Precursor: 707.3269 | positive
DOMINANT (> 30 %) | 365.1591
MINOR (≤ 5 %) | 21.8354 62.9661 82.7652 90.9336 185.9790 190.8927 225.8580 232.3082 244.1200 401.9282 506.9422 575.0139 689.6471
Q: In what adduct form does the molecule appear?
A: [2M+Na]+
Q: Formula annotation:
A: C18H22N4O3
Q: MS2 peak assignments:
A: 365.1591 C18H22N4NaO3+
Q: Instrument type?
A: Bruker timsTOF Pro 2
Q: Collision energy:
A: stepped 20/40/60 eV
Q: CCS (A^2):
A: 283.1
